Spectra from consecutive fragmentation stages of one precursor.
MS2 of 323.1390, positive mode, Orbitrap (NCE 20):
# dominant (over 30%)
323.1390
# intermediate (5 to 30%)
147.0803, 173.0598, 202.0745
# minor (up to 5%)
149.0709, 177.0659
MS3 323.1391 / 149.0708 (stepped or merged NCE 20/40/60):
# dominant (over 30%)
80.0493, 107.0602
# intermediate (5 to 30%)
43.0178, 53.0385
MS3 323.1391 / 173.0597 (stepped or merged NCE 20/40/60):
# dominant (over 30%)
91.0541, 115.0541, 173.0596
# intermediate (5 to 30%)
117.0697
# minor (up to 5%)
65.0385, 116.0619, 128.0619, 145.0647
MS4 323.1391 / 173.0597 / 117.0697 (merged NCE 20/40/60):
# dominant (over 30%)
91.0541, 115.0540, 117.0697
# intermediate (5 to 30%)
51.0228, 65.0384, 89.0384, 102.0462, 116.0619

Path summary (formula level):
C19H19N2O3+, minus C11H10O2 gives C8H9N2O+
C19H19N2O3+, minus C8H10N2O gives C11H9O2+, minus C2O2 gives C9H9+
Question: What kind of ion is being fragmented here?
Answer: [M+H]+
Question: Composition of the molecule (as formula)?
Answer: C19H18N2O3
Question: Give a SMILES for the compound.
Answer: CC(=O)Nc1ccc(NC(=O)c2oc3ccc(C)cc3c2C)cc1
